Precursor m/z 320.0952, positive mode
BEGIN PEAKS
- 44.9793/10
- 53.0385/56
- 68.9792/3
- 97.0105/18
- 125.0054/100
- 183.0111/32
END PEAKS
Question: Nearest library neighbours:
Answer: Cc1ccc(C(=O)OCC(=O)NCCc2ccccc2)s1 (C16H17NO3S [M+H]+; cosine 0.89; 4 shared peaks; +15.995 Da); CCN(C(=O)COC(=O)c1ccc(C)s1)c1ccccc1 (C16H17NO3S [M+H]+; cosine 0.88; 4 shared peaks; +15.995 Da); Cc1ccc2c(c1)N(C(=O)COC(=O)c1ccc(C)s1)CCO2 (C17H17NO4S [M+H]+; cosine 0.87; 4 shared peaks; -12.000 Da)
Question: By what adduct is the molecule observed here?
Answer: [M+H]+
Question: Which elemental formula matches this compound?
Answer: C16H17NO4S
Question: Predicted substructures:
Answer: ester; amide; methoxy; benzene ring; thiophene
Question: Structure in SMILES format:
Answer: COc1ccc(C)cc1NC(=O)COC(=O)c1sccc1C
Question: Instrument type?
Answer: Orbitrap ID-X, MSn scans merged into one pseudo-MS2
Question: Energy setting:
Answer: merged NCE 15/20/40/60
